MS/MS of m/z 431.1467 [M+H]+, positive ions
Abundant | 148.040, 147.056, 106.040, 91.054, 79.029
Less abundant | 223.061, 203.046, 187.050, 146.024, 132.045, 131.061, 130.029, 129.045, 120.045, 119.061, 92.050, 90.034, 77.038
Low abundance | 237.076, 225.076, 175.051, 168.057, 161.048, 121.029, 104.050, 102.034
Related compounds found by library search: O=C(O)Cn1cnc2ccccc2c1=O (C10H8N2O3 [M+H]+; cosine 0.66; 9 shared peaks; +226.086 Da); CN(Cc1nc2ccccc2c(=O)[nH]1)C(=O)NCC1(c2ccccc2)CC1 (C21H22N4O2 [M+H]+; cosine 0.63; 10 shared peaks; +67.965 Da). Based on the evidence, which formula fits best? C22H18N6O4. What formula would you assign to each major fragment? 148.040 C8H6NO2+, 147.056 C8H7N2O+, 120.045 C7H6NO+, 91.054 C7H7+, 79.029 C4H3N2+. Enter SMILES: O=C(Cn1c(-c2ncccn2)noc1=O)Nc1ccccc1C(=O)NCc1ccccc1. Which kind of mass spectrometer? Bruker timsTOF Pro 2. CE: 60 eV. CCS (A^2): 202.6.
